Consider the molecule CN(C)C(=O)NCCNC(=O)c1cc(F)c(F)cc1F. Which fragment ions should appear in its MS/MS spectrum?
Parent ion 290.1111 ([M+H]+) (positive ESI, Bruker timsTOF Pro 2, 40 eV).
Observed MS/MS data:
72.045 : 0.19 C3H6NO+
115.086 : 0.03 C5H11N2O+
131.011 : 0.07 C6H2F3+
159.006 : 1.00 C7H2F3O+
201.063 : 0.02 C9H8F3N2+
202.048 : 0.04 C9H7F3NO+
